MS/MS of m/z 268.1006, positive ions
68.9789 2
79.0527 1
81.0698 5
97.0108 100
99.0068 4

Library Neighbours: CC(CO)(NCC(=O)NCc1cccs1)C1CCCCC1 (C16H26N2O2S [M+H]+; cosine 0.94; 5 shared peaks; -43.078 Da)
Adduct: [M+H]+
Candidate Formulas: C13H17NO3S (+1.5 ppm), C13H15ClFN3 (-2.0 ppm), C8H18ClN5OS (+4.7 ppm), C7H18N5O2PS (+5.4 ppm); 17 CHNOPSFCl formulas within 10 ppm
Formula: C13H17NO3S
Smiles: O=C(O)C1CCCC(C(=O)NCc2ccsc2)C1
Name: 3-{[(thiophen-3-yl)methyl]carbamoyl}cyclohexane-1-carboxylic acid
Instrument: Bruker timsTOF Pro 2
Collision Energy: 60 eV
Ccs: 161.3
